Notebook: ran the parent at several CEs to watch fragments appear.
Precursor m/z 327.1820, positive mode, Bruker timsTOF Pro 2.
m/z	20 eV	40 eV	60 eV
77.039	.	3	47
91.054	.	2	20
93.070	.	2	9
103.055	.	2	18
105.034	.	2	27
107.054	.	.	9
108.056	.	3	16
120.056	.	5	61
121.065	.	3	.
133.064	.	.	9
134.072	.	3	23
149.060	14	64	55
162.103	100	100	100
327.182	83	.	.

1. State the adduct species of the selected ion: [M+H]+
2. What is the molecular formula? C18H22N4O2
3. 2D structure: c1cnnc(N2CCCC2CNCc2cccc3c2OCCO3)c1
